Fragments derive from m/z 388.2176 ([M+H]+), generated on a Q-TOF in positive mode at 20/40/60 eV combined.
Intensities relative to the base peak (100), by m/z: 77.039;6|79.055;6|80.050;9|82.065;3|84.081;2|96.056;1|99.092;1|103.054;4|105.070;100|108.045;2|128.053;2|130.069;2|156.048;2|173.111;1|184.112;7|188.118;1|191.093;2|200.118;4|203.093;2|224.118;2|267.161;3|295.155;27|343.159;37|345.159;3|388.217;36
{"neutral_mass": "387.2093", "precursor_ion": "C20H30N5OS+", "fragments": "343.159 C18H23N4OS+; 295.155 C17H19N4O+; 200.118 C12H14N3+; 105.070 C8H9+; 103.054 C8H7+; 80.050 C5H6N+; 79.055 C6H7+; 77.039 C6H5+", "neutral_losses": "C2H7N (dimethylamine or ethylamine) to 343.159", "diagnostic_ions": "77.039 = phenyl", "formula": "C20H29N5OS", "rdbe": "9", "groups": "tertiary amine, thioether, benzene ring, pyrrolidine, pyrazole", "smiles": "N1(CC(=O)N=c2cc[nH]n2Cc2cccc(C)c2)CC(SC)C(N(C)C)C1"}
